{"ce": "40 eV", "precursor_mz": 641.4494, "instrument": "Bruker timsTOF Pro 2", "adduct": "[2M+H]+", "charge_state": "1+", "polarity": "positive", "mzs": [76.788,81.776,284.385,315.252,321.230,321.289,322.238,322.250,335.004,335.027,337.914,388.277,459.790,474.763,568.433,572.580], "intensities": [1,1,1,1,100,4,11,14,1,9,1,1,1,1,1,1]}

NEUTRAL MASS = 320.2212
FORMULA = C17H28N4O2
FRAGMENTS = 321.230 C17H29N4O2+
